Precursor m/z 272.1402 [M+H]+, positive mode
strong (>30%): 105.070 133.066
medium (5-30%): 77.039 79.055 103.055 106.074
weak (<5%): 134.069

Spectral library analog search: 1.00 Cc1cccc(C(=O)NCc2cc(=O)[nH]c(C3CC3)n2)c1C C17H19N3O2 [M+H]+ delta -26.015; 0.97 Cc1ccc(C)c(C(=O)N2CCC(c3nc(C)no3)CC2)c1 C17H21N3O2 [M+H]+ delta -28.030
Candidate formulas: C15H17N3O2 (+3.1 ppm), C14H22ClNO2 (-3.6 ppm), C7H21N5O4S (+5.5 ppm), C11H23ClFNO3 (-7.8 ppm), C8H14FN9O (+8.8 ppm); 18 CHNOPSFCl formulas within 10 ppm
Neutral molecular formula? C15H17N3O2
Label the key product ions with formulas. 133.066 C9H9O+, 105.070 C8H9+, 103.055 C8H7+
RDBE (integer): 9
What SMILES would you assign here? Cc1cc(=O)[nH]c(CNC(=O)c2c(C)cccc2C)n1
Instrument: Bruker timsTOF Pro 2
Collision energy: 40 eV
